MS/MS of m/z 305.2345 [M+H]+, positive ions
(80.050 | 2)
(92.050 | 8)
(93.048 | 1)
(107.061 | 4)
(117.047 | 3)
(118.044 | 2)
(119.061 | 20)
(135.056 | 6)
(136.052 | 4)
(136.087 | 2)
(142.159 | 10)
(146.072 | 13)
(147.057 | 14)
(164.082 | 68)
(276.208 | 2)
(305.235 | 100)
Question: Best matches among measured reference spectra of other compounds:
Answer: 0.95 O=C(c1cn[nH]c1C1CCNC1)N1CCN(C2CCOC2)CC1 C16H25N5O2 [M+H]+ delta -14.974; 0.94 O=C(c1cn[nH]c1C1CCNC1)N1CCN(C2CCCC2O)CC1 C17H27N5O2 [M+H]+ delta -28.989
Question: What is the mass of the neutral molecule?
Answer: 304.2263
Question: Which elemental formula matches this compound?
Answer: C17H28N4O
Question: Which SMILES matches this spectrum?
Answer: CN(C(=O)c1cn[nH]c1C1CCNC1)C1CC(C(C)(C)C)C1
Question: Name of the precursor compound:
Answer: N-(3-tert-butylcyclobutyl)-N-methyl-5-(pyrrolidin-3-yl)-1H-pyrazole-4-carboxamide
Question: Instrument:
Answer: Bruker timsTOF Pro 2
Question: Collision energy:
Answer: stepped 20/40/60 eV
Question: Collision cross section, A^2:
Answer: 180.2
